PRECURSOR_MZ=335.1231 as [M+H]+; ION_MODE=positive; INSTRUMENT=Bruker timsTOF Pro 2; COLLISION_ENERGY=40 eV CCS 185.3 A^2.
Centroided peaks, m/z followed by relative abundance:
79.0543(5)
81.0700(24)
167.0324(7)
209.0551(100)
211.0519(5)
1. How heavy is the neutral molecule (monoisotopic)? 334.1151
2. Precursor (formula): C17H20FN2O2S+
3. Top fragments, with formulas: 211.0519 C9H11N2O2S+; 209.0551 C10H10FN2S+; 81.0700 C6H9+; 79.0543 C6H7+
4. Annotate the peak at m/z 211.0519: C9H11N2O2S+
5. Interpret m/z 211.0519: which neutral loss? C8H9F
6. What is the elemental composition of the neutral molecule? C17H19FN2O2S
7. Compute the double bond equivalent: 9
8. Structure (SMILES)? Cc1sc(NC(=O)C2CCC(O)CC2)nc1-c1ccc(F)cc1
